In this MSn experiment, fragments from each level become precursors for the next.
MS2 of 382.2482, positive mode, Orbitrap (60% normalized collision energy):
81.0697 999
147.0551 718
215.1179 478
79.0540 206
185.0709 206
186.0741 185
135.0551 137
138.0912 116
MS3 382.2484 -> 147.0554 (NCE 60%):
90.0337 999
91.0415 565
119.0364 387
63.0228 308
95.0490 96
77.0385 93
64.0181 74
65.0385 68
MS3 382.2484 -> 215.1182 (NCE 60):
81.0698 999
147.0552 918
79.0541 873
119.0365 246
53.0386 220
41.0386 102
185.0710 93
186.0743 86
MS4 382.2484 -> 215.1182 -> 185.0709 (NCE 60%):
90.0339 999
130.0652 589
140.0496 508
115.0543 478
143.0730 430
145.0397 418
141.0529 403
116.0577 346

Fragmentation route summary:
C23H32N3O2+ -(C15H25NO)-> C8H7N2O+
C23H32N3O2+ -(C10H17NO)-> C13H15N2O+ -(C2H6)-> C11H9N2O+
{"adduct": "[M+H]+", "formula": "C23H31N3O2", "smiles": "C1CC(C)(C2CC2)CCN1C(=O)C(=O)Nc1ccc(N2CC3CCC2C3)cc1"}
